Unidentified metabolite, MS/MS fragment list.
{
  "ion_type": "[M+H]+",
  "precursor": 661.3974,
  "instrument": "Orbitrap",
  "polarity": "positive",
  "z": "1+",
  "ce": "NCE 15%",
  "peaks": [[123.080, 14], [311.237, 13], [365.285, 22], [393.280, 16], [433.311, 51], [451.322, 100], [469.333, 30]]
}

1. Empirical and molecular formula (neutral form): C37H56O10
2. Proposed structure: CC(=O)OC1CC23CC24CCC(OC2OCC(O)C(O)C2O)C(C)(C)C4CCC3C2(C)CC3OC4(CC(C)C3C12C)OCC1(C)OC14
3. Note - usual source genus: Actaea
